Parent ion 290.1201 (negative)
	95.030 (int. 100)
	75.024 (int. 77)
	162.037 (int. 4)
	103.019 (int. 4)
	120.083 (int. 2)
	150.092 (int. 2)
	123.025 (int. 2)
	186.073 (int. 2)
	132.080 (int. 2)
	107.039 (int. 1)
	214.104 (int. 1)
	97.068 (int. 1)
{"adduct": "[M-H]-", "candidate_formulas": "C16H18FNO3 (+1.0 ppm), C11H18F5NO2 (+5.5 ppm), C9H21N7S2 (-9.0 ppm); 22 CHNOPSFCl formulas within 10 ppm", "formula": "C16H18FNO3", "precursor_ion": "C16H17FNO3-", "fragments": "162.037 C9H5FNO-; 103.019 C7H3O-; 95.030 C6H4F-; 75.024 C6H3-", "rdbe": "8", "name": "1-(3-fluorobenzoyl)-octahydro-1H-indole-2-carboxylic acid", "smiles": "O=C(O)C1CC2CCCCC2N1C(=O)c1cccc(F)c1", "instrument": "Bruker timsTOF Pro 2", "collision_energy": "60 eV", "ccs": "168.3"}
